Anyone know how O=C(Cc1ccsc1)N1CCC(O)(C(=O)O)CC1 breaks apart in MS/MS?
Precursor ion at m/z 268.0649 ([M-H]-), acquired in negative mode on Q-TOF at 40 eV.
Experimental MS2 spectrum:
# 30-100%
98.0604 [C5H8NO-] 144.0663 [C6H10NO3-]
# 5-30%
69.0342 [C4H5O-]
# 0-5%
140.0176 [C6H6NOS-]
